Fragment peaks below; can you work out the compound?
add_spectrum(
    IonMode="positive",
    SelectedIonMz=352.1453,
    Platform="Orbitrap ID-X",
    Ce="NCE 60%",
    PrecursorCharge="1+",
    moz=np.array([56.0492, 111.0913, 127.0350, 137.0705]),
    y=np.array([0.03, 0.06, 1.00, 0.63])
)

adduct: [M+H]+
fragments: 137.0705 C7H9N2O+; 127.0350 C7H5F2+; 111.0913 C6H11N2+
formula: C17H19F2N3O3
groups: carboxylic acid; amide; benzene ring; pyrazole; aryl fluoride
name: 3-{N-[(3,4-difluorophenyl)methyl]-1-(1,3,5-trimethyl-1H-pyrazol-4-yl)formamido}propanoic acid
smiles: Cc1nn(C)c(C)c1C(=O)N(CCC(=O)O)Cc1ccc(F)c(F)c1
